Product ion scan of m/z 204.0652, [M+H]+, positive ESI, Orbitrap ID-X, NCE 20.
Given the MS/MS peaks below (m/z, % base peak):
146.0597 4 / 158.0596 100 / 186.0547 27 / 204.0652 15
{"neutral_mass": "203.0582", "candidate_formulas": "C9H11F2NS (-0.5 ppm), C11H9NO3 (-1.6 ppm), C5H10N5O2P (+3.5 ppm), C6H9F4NO2 (+4.8 ppm); 5 CHNOPSFCl formulas within 5 ppm", "formula": "C11H9NO3", "groups": "carboxylic acid, benzene ring, pyridine", "name": "2-(1-OXOISOQUINOLIN-2(1H)-YL)ACETIC ACID", "smiles": "O=C(O)Cn1ccc2ccccc2c1=O"}
